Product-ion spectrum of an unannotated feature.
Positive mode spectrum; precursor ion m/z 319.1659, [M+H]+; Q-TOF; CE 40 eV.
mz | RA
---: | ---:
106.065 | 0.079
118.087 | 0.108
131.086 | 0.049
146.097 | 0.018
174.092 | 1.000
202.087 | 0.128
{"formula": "C17H22N2O4", "smiles": "CCN(CCC(=O)O)C(=O)Cc1ccc(N2CCCC2=O)cc1"}
